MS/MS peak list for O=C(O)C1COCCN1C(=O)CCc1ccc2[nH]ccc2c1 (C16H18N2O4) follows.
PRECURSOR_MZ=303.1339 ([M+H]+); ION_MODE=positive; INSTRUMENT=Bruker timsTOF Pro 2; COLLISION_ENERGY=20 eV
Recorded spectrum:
DOMINANT [>30%]: 130.0660 [C9H8N+]	132.0663 [C5H10NO3+]	172.0765 [C11H10NO+]
INTERMEDIATE [5-30%]: 86.0604 [C4H8NO+]	303.1324
MINOR [<5%]: 144.0819 [C10H10N+]
Collision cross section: 169.7
